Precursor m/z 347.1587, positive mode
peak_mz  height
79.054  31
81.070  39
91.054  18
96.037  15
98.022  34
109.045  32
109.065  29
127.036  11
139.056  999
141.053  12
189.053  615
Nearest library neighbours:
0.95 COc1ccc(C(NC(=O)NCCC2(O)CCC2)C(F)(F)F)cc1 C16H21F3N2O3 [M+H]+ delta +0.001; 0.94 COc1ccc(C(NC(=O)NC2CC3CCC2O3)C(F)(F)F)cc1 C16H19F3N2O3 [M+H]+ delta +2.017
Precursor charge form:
[M+H]+
What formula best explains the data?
C16H21F3N2O3
Major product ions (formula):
189.053 C9H8F3O+, 98.022 C2H3F3N+, 81.070 C6H9+
Proposed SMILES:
COc1ccc(C(NC(=O)NC2(C)CCOCC2)C(F)(F)F)cc1
MS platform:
Bruker timsTOF Pro 2
CE:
60 eV
CCS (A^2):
173.1
